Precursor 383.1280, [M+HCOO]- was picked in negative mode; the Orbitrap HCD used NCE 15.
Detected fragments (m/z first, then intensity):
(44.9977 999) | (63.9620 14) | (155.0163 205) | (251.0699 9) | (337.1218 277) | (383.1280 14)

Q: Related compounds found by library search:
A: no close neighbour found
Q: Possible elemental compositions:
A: C16H22N2O4S (-0.7 ppm), C10H21F3N2O7 (-0.9 ppm), C14H16F2N6O2 (-1.4 ppm), C13H20F2N2O6 (+2.5 ppm), C22H17F3 (+4.6 ppm); 34 CHNOPSFCl formulas within 5 ppm
Q: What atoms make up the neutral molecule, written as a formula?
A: C16H22N2O4S
Q: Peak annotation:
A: 337.1218 C16H21N2O4S-
Q: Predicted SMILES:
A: CC(=O)NCC(=O)N1CCC(S(=O)(=O)Cc2ccccc2)CC1
